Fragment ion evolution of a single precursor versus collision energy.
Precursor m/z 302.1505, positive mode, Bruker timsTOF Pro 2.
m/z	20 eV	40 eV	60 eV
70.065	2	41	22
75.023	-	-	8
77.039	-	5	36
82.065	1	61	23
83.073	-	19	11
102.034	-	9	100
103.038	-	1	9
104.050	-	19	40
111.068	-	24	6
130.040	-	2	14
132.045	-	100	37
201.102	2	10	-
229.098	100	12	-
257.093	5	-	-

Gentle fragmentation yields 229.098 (C13H13N2O2+) as the main ion, while stronger fragmentation makes 102.034 (C7H4N+) the main ion.
{"adduct": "[M+H]+", "fragments": "229.098 C13H13N2O2+; 201.102 C12H13N2O+; 132.045 C8H6NO+; 111.068 C6H9NO+; 104.050 C7H6N+; 102.034 C7H4N+; 83.073 C5H9N+; 82.065 C5H8N+", "formula": "C16H19N3O3", "smiles": "CN(C)C(=O)C1CCCN1C(=O)COc1ccccc1C#N"}
